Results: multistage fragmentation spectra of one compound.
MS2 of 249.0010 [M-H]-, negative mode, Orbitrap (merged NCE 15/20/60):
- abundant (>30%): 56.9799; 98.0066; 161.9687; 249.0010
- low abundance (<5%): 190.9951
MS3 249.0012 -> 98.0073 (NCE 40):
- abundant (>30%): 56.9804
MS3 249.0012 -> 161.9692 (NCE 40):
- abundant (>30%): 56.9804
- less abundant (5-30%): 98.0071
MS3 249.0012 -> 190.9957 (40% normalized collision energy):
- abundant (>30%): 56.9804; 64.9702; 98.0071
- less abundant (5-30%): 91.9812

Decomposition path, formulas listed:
C7H9N2O4S2- -(C3H5NO4S)-> C4H4NS-
C7H9N2O4S2- -(C3H5NO2)-> C4H4NO2S2-
C7H9N2O4S2- -(C2H2O2)-> C5H7N2O2S2-
Formula: C7H10N2O4S2
Smiles: Cc1ncc(S(=O)(=O)N(C)CC(=O)O)s1
